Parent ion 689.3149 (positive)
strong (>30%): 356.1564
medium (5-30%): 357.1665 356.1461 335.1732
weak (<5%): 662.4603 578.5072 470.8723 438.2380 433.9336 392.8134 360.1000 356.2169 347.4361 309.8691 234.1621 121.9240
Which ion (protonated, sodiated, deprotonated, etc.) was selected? [2M+Na]+. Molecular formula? C16H23N5OS. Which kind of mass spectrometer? Bruker timsTOF Pro 2. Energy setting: 60 eV. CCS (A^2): 260.8.
